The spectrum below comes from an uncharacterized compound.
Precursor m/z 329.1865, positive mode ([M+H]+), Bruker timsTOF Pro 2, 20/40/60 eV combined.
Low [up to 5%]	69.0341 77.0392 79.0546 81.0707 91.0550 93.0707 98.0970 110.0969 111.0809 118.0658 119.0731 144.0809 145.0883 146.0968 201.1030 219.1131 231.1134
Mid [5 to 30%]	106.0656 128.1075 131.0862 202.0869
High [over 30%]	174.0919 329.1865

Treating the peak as [M+H]+ leaves a neutral of 329.1865 - 1.0073 = 328.1792 Da.
Only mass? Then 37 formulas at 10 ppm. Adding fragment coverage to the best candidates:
C19H24N2O3 +1.6 ppm, 99%
C12H21FN8O2 +6.3 ppm, 88%
C15H20N8O +9.8 ppm, 88%
The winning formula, C19H24N2O3, shows a +1.6 ppm deviation and RDBE 9.
Can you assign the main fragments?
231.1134 C13H15N2O2+, loss of C6H10O
202.0869 C12H12NO2+, loss of C7H13NO
174.0919 C11H12NO+, loss of C8H13NO2
131.0862 C10H11+, loss of C9H14N2O3
128.1075 C7H14NO+, loss of C12H11NO2
111.0809 C7H11O+, loss of C12H14N2O2
106.0656 C7H8N+, loss of C12H17NO3
Cleavage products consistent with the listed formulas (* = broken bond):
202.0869 *C(=O)Cc1ccc(N2CCCC2=O)cc1
174.0919 *Cc1ccc(N2CCCC2=O)cc1
128.1075 *N1CC2(CCOCC2)C1
111.0809 *CC1(C*)CCOCC1
Verdict: C(C(=O)N1CC2(CCOCC2)C1)c1ccc(N2CCCC2=O)cc1 (formula C19H24N2O3).
Caveat: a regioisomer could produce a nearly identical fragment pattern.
